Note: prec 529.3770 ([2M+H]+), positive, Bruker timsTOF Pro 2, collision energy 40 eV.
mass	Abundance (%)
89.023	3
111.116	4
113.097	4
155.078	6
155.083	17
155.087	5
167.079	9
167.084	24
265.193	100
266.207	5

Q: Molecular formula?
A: C15H24N2O2
Q: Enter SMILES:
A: CCC1CCCCCN1C(=O)c1cc(C(C)C)on1
Q: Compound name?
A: 2-ethyl-1-[5-(propan-2-yl)-1,2-oxazole-3-carbonyl]azepane
